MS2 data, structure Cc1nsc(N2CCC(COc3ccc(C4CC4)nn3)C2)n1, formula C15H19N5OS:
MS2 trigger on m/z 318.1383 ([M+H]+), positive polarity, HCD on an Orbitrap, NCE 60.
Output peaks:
+++ (above 30% of base peak): [128.028,114.037]
++ (5-30%): [182.075,154.043,141.048,137.071,109.076,108.068,87.001,82.065,74.006,55.054]
+ (below 5%): [113.017,110.060,101.017,87.026,80.049,67.054,59.990,42.034]
